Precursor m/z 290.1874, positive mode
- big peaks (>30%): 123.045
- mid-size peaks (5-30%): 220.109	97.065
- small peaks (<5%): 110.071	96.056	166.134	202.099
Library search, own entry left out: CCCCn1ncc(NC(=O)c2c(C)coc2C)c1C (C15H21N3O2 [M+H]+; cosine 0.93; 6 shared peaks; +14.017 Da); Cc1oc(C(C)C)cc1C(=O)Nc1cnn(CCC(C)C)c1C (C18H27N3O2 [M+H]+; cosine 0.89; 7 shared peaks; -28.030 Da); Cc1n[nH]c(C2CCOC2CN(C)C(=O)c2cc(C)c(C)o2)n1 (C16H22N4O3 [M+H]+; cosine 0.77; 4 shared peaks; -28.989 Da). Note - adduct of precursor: [M+H]+. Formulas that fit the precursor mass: C13H24FN3O3 (-0.2 ppm), C9H23N9S (+1.4 ppm), C15H28ClNO2 (-2.5 ppm), C16H23N3O2 (+3.8 ppm), C11H23F4N3O (+8.3 ppm); 11 CHNOPSFCl formulas within 10 ppm. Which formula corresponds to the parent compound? C16H23N3O2. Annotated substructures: amide; furan; pyrazole. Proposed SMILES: Cc1coc(C)c1C(=O)Nc1cnn(CCC(C)C)c1C. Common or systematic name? 2,4-dimethyl-N-[5-methyl-1-(3-methylbutyl)-1H-pyrazol-4-yl]furan-3-carboxamide. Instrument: Bruker timsTOF Pro 2. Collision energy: 40 eV. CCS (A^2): 176.8.
